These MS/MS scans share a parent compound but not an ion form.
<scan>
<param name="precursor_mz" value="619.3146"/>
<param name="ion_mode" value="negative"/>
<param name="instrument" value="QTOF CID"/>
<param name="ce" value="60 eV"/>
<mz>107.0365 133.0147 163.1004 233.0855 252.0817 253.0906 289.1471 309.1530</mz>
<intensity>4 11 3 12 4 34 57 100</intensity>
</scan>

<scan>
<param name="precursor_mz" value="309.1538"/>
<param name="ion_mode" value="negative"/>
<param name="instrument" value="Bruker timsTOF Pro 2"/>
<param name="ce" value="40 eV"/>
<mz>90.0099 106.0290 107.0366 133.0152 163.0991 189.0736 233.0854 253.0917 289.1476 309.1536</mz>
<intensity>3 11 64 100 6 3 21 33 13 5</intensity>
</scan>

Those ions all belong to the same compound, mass 310.1609 from 619.3146 as [2M-H]-; 310.1611 from 309.1538 as [M-H]-.
- Molecular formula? C15H20F2N4O
- Which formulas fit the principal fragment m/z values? from the [2M-H]- precursor, 309.1530 C15H19F2N4O-; 289.1471 C15H18FN4O-; 253.0906 C11H11F2N4O-; 107.0365 C4H3N4-
- Structural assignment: CC(C)(C)n1cc(C#N)c(NC(=O)C2CCC(F)(F)CC2)n1
- Identify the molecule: N-(1-tert-butyl-4-cyano-1H-pyrazol-3-yl)-4,4-difluorocyclohexane-1-carboxamide
